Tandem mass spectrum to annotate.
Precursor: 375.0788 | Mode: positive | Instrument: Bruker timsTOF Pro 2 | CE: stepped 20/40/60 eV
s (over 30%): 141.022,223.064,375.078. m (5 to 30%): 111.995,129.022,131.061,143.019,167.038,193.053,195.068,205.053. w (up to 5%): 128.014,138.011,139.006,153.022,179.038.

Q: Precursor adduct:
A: [M+H]+
Q: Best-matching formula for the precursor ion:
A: C18H17Cl2N4O+
Q: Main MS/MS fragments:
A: 223.064 C11H12ClN2O+; 195.068 C10H12ClN2+; 141.022 C6H6ClN2+
Q: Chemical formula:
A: C18H16Cl2N4O
Q: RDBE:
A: 12
Q: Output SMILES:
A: Clc1ccc(N2CCC(c3nc(-c4ccccc4Cl)no3)CC2)nc1
Q: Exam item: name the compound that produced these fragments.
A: 5-chloro-2-{4-[3-(2-chlorophenyl)-1,2,4-oxadiazol-5-yl]piperidin-1-yl}pyridine
